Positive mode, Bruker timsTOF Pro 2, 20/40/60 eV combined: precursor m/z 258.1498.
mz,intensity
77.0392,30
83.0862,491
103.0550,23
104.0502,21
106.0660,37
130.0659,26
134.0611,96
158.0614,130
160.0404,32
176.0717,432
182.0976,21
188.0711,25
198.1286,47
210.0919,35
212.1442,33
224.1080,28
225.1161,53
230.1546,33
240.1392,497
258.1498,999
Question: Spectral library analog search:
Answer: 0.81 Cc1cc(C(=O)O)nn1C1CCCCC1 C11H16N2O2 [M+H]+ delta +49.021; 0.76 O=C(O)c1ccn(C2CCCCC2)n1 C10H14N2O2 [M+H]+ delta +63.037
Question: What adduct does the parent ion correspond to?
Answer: [M+H-NH3]+
Question: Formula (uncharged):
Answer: C16H22N2O2
Question: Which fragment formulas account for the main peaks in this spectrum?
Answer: 240.1392 C16H18NO+, 176.0717 C10H10NO2+, 83.0862 C6H11+
Question: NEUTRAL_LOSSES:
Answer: H2O (water) to 240.1392
Question: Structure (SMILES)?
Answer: Cc1cccc(NC(=O)CC(C)(C)C2CC2)c1C(N)=O
